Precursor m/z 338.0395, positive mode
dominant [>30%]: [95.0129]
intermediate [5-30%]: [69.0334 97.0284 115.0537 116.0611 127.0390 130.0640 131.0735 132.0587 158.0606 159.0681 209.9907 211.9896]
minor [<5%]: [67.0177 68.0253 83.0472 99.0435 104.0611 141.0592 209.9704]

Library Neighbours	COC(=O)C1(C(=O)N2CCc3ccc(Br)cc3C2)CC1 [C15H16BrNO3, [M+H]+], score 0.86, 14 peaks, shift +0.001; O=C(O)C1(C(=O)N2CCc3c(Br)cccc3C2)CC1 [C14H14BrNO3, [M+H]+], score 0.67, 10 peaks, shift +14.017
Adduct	[M+H]+
Neutral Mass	337.0314
Formula	C15H16BrNO3
Precursor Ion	C15H17BrNO3+
Fragments	159.0681 C10H9NO+; 131.0735 C9H9N+; 130.0640 C9H8N+; 95.0129 C5H3O2+; 69.0334 C4H5O+
Smiles	COC(=O)C1(C(=O)N2CCc3cccc(Br)c3C2)CC1
Name	methyl 1-(8-bromo-1,2,3,4-tetrahydroisoquinoline-2-carbonyl)cyclopropane-1-carboxylate
Instrument	Bruker timsTOF Pro 2
Collision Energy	60 eV
Ccs	162.8
